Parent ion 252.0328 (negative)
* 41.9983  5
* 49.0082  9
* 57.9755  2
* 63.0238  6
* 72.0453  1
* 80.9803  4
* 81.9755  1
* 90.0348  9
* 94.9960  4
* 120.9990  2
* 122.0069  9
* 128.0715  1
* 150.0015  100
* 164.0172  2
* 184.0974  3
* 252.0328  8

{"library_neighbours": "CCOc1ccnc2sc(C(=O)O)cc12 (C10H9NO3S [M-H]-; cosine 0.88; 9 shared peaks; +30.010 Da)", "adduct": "[M-H]-", "formula": "C11H11NO4S", "fragments": "150.0015 C7H4NOS-, 122.0069 C6H4NS-, 49.0082 C4H-, 41.9983 CNO-", "smiles": "CC(O)(Cn1ccc2sccc2c1=O)C(=O)O", "instrument": "Orbitrap ID-X, MSn scans merged into one pseudo-MS2", "collision_energy": "merged NCE 20/30/40/60"}
